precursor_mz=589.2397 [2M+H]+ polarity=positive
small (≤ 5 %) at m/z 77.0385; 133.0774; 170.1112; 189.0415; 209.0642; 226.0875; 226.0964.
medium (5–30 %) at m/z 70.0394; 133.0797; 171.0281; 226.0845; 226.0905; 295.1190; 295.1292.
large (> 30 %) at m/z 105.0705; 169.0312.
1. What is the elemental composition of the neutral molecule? C13H18N4O2S
2. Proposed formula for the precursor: C26H37N8O4S2+
3. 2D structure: Cc1ccc(S(=O)(=O)NC(C)Cn2cncn2)c(C)c1
4. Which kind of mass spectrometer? Bruker timsTOF Pro 2
5. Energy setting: 60 eV
6. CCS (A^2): 229.8
